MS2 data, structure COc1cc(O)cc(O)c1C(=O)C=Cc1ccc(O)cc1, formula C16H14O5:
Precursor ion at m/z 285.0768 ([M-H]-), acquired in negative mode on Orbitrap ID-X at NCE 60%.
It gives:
65.0027	28
89.0026	7	C6HO-
91.0183	6	C6H3O-
94.0054	14	C5H2O2-
97.0288	15	C5H5O2-
119.0495	100	C8H7O-
122.0002	9	C6H2O3-
149.9950	7	C7H2O4-
151.0029	5	C7H3O4-
164.0106	5
165.0184	5	C8H5O4-
269.0444	9	C15H9O5-
